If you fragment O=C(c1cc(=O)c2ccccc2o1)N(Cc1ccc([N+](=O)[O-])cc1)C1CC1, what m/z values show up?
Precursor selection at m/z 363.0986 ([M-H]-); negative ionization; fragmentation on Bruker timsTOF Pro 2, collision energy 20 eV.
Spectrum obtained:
117.034	10
119.050	14
131.050	15
136.040	14
187.051	13
213.067	44
264.066	15
265.075	19
266.084	20
292.100	8
319.109	100
363.099	63
Ion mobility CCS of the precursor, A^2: 190.6
